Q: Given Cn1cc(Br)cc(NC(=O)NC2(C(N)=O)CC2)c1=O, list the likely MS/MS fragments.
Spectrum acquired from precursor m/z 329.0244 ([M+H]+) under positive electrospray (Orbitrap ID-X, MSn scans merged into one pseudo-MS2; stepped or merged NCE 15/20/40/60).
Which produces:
# Mass	RelativeIntensity
56.049	827
67.042	164
81.045	69
84.044	202
93.045	64
94.053	167
95.060	278
96.068	108
101.071	834
124.063	226
172.971	414
187.958	50
200.966	113
202.981	999
228.961	758
311.998	147
